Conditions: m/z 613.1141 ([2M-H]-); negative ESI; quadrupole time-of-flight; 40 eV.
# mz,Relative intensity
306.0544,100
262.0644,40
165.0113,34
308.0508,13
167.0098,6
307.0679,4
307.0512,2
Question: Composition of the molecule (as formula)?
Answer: C15H14ClNO4
Question: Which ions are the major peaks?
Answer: 306.0544 C15H13ClNO4-; 262.0644 C14H13ClNO2-; 165.0113 C9H6ClO-
Question: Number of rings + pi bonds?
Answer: 9
Question: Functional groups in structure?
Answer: carboxylic acid, amide, benzene ring, pyrrolidine, aryl chloride
Question: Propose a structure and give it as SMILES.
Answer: O=C(O)C1CCN(C(=O)C2=Cc3cc(Cl)ccc3OC2)C1
